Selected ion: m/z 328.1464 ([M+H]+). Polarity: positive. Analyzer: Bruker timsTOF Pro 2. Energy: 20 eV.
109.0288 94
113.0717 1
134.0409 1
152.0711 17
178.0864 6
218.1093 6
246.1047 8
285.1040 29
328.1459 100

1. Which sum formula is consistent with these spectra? C18H18FN3O2
2. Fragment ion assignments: 285.1040 C16H14FN2O2+; 246.1047 C13H13FN3O+; 178.0864 C10H12NO2+; 152.0711 C8H10NO2+; 109.0288 C6H5O2+
3. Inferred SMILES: Cc1ccc(C(=O)N2CCN(Cc3cc(C#N)ccc3F)CC2)o1
